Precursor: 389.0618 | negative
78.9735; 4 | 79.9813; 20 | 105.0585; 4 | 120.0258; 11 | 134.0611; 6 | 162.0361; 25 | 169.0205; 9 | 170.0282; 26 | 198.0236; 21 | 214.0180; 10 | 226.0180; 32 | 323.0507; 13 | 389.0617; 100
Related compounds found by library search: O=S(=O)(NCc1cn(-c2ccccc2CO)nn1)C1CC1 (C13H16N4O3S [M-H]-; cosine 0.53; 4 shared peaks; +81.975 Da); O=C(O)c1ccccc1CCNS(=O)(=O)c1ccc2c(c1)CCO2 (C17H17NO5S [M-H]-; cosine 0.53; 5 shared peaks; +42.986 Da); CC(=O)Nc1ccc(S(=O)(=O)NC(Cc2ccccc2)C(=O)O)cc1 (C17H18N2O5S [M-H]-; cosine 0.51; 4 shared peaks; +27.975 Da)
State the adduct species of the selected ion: [M-H]-
Neutral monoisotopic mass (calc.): 390.0686
Possible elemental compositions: C18H15FN2O5S (+1.3 ppm), C14H9ClF2N10 (+5.8 ppm), C18H22Cl2FO2P (-7.1 ppm); 214 CHNOPSFCl formulas within 10 ppm
Write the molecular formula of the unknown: C18H15FN2O5S
Precursor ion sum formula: C18H14FN2O5S-
Interpreted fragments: 226.0180 C9H8NO4S-; 170.0282 C7H8NO2S-; 162.0361 C9H5FNO-
What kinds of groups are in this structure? ester, sulfonamide, benzene ring, aryl fluoride
Elucidated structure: Cc1ccc(S(N)(=O)=O)cc1C(=O)OCc1ncc(-c2ccc(F)cc2)o1
What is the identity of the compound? [5-(4-fluorophenyl)-1,3-oxazol-2-yl]methyl 2-methyl-5-sulfamoylbenzoate
Instrument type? Bruker timsTOF Pro 2
Which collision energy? 20/40/60 eV combined
Collision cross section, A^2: 187.1
